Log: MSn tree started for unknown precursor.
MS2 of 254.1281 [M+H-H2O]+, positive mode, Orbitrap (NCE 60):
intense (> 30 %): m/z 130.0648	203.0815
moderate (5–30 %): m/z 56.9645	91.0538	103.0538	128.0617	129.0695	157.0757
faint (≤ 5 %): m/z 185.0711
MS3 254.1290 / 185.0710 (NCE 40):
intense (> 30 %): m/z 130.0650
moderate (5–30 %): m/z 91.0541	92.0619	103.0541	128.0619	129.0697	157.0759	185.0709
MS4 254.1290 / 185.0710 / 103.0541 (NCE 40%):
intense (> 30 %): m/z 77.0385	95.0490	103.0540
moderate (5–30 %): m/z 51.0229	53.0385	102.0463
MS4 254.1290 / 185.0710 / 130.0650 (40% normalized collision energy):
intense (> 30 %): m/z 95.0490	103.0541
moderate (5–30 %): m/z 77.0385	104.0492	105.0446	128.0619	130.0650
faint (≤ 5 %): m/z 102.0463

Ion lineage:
C15H16N3O+, minus C4H7N gives C11H9N2O+, minus C2HNO gives C9H8N+
Formula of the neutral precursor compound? C15H17N3O2
2D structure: Cc1ccc(-c2cc(C(=O)NC3(CO)CC3)[nH]n2)cc1
